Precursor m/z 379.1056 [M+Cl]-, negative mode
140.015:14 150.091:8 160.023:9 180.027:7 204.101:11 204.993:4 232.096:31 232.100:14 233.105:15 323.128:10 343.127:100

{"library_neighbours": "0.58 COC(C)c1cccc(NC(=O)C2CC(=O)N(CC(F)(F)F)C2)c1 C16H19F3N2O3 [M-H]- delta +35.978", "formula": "C16H19F3N2O3", "neutral_losses": "ClH (hydrogen chloride) to 343.127", "name": "N-[3-(ethoxymethyl)phenyl]-5-oxo-1-(2,2,2-trifluoroethyl)pyrrolidine-3-carboxamide", "smiles": "CCOCc1cccc(NC(=O)C2CC(=O)N(CC(F)(F)F)C2)c1", "instrument": "Bruker timsTOF Pro 2", "collision_energy": "stepped 20/40/60 eV", "ccs": "190.9"}
